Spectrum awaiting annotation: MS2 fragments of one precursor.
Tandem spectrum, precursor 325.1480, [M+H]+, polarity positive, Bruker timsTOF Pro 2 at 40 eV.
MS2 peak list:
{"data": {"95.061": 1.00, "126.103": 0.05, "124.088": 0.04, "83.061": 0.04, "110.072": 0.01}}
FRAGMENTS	126.103 C6H12N3+, 95.061 C5H7N2+, 83.061 C4H7N2+
FORMULA	C15H18F2N4O2
RDBE	8
SMILES	CN(Cc1cnn(C)c1)C(=O)NCCOc1ccc(F)c(F)c1
